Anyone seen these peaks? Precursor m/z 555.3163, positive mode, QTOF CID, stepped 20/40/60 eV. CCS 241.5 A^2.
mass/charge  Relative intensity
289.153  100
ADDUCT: [2M+Na]+
FORMULA: C14H22N2O3
